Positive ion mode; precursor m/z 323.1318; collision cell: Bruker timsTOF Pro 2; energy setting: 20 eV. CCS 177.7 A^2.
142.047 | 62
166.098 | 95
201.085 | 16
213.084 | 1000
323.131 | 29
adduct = [M+H]+
neutral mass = 322.1241
candidate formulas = C16H20FN2O2P (-0.4 ppm), C15H16F2N4O2 (+1.2 ppm), C14H18N4O5 (-9.9 ppm); 53 CHNOPSFCl formulas within 10 ppm
formula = C15H16F2N4O2
fragments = 213.084 C10H11F2N2O+, 142.047 C7H6F2N+
smiles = CN(CC(=O)Nc1cc(F)cc(F)c1)Cc1noc(C2CC2)n1
